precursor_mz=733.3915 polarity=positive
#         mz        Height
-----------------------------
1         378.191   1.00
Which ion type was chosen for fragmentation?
[2M+Na]+
Neutral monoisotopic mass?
355.2008
What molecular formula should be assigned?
C19H25N5O2
Instrument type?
Bruker timsTOF Pro 2
Energy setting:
stepped 20/40/60 eV
CCS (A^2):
275.1
